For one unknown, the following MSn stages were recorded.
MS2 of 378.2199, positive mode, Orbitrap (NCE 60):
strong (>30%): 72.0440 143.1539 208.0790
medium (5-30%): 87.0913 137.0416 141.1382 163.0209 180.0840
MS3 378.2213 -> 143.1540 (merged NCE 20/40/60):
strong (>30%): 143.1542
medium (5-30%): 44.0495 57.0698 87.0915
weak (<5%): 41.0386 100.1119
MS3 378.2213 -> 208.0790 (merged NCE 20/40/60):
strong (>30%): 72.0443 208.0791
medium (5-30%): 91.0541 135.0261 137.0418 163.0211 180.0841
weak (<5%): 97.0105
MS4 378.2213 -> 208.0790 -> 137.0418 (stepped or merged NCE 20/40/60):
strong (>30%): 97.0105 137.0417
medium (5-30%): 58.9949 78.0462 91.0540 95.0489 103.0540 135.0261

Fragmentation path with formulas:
C20H32N3O2S+ -(C12H13NO2S)-> C8H19N2+
C20H32N3O2S+ -(C9H18N2O)-> C11H14NOS+ -(C3H5NO)-> C8H9S+
adduct: [M+H]+
formula: C20H31N3O2S
name: N,N-DIMETHYL-5-[4-(2-METHYLPROPYL)PIPERAZINE-1-CARBONYL]-4,5,6,7-TETRAHYDRO-1-BENZOTHIOPHENE-2-CARBOXAMIDE
smiles: CC(C)CN1CCN(C(=O)C2CCc3sc(C(=O)N(C)C)cc3C2)CC1
